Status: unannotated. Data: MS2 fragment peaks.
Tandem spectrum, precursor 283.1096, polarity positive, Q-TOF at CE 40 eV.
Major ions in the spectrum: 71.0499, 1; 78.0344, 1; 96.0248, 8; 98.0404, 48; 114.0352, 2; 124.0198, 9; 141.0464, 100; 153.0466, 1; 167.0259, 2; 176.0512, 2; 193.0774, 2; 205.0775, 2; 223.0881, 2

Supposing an [M+H]+ ion, M works out to 283.1096 - 1.0073 = 282.1023 Da.
formula_candidates=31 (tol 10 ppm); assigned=C13H15FN2O4; error=+2.6 ppm; rdbe=7
Key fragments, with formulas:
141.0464 C6H6FN2O+, loss of C7H10O3
124.0198 C6H3FNO+, loss of C7H13NO3
98.0404 C5H5FN+, loss of C8H11NO4
96.0248 C5H3FN+, loss of C8H13NO4
Identification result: 2-[4-(5-fluoropyridine-3-amido)oxan-4-yl]acetic acid (C13H15FN2O4) with SMILES O=C(O)CC1(NC(=O)c2cncc(F)c2)CCOCC1.
